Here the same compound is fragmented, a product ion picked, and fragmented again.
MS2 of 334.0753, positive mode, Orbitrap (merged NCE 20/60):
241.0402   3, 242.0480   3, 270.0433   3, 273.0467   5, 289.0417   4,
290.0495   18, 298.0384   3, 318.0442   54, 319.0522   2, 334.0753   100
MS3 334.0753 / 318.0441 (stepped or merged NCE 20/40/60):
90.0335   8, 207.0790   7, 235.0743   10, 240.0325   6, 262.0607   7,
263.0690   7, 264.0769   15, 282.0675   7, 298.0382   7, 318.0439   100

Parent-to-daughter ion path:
C16H14ClFN3O2+, minus CH4 gives C15H10ClFN3O2+
{"adduct": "[M+H]+", "formula": "C16H13ClFN3O2", "class": "Diazanaphthalenes / Benzodiazines", "smiles": "COc1cc2ncnc(Nc3ccc(Cl)cc3F)c2cc1OC"}
